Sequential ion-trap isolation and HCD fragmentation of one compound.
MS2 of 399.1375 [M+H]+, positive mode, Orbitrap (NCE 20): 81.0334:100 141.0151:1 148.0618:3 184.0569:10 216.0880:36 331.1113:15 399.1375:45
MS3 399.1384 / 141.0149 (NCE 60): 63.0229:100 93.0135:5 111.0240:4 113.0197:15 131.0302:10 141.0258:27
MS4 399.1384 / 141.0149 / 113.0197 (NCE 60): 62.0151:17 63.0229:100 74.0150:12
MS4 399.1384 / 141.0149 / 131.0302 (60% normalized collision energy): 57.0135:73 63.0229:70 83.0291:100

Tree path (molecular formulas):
C19H17F2N6O2+, minus C12H14N6O gives C7H3F2O+, minus CO gives C6H3F2+
Molecular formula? C19H16F2N6O2
Deduced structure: O=C(NCCn1ncc2c(NCc3ccco3)ncnc21)c1ccc(F)cc1F
